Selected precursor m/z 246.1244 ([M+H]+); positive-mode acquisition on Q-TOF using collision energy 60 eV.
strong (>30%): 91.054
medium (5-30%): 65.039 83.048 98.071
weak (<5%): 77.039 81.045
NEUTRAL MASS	245.1164
PRECURSOR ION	C13H16N3O2+
DIAGNOSTIC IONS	91.054 = benzyl/tropylium, 77.039 = phenyl
FORMULA	C13H15N3O2
RDBE	8
GROUPS	amide; methoxy; benzene ring; pyrazole
SMILES	COc1ccccc1CC(=O)Nc1ccn(C)n1
